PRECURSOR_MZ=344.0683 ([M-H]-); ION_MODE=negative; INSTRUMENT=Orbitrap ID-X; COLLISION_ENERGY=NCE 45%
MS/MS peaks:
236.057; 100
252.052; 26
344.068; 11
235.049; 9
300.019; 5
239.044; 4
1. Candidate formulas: C14H14F3N3O2S (-0.9 ppm), C11H12F5N3O4 (+2.3 ppm), C16H15ClF3NO2 (+3.6 ppm), C10H18Cl2FN5O3 (-4.3 ppm); 49 CHNOPSFCl formulas within 5 ppm
2. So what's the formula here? C14H14F3N3O2S
3. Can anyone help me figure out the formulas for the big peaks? 300.019 C12H7F3N2O2S-, 235.049 C12H6F3N2-
4. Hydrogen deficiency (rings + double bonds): 8
5. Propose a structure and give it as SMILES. CN(C)S(=O)(=O)c1ccc(Nc2cccc(C(F)(F)F)c2)nc1
